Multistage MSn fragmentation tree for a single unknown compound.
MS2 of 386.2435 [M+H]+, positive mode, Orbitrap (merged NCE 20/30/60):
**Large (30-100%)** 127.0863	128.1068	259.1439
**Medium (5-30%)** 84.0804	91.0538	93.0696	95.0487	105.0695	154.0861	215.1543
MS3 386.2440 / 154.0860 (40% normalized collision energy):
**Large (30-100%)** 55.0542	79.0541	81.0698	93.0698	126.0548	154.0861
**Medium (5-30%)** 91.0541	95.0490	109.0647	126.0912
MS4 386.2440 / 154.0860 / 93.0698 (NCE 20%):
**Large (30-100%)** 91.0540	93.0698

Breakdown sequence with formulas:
C22H32N3O3+, minus C14H20N2O gives C8H12NO2+, minus CH3NO2 gives C7H9+
1. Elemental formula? C22H31N3O3
2. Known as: N-[1-(3-phenylpropanoyl)piperidin-4-yl]-1-oxa-7-azaspiro[3.5]nonane-7-carboxamide
3. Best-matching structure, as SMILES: O=C(CCc1ccccc1)N1CCC(NC(=O)N2CCC3(CCO3)CC2)CC1
